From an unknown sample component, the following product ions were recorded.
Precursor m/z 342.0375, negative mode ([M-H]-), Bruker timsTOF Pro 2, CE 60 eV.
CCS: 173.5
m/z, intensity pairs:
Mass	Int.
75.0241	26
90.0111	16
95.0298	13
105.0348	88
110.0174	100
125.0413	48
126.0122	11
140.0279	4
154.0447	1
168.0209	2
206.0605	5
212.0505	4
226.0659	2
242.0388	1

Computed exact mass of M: 343.0445
Ion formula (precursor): C15H14ClFNO3S-
Formula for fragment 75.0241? C6H3-
Mass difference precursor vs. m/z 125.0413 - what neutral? C8H8ClNO2S
Candidate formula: C15H15ClFNO3S
Substructures: methoxy; aniline nitrogen; sulfonamide; benzene ring; aryl fluoride; aryl chloride
Output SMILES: COc1ccc(S(=O)(=O)Nc2c(C)cc(Cl)cc2C)c(F)c1
